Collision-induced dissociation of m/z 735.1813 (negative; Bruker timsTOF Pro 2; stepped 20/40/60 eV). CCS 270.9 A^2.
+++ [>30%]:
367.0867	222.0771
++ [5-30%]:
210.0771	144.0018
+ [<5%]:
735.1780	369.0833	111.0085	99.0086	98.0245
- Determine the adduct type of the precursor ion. [2M-H]-
- Monoisotopic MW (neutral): 368.0939
- Predicted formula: C17H18ClFN2O4
- Give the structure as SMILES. C1C(CC(=O)O)CC1NC(=O)C1CC(=O)N(c2ccc(Cl)c(F)c2)C1
- Identified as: 2-{3-[1-(4-chloro-3-fluorophenyl)-5-oxopyrrolidine-3-amido]cyclobutyl}acetic acid
